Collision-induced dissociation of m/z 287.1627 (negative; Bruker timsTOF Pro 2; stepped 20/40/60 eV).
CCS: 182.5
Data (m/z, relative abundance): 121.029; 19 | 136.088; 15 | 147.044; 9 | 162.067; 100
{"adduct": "[M-H]-", "formula": "C14H20N6O", "smiles": "CC1CC1c1cc(NC(=O)Nc2ccn(C(C)C)n2)[nH]n1"}
